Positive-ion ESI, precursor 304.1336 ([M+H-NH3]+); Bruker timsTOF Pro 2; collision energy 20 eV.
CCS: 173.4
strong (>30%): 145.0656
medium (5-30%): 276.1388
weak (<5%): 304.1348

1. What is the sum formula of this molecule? C20H20N2O2
2. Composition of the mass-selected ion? C20H18NO2+
3. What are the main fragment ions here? 276.1388 C19H18NO+, 145.0656 C10H9O+
4. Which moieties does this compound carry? amide; benzene ring
5. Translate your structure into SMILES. NC(=O)C1Cc2ccccc2CN1C(=O)c1ccc2c(c1)CCC2
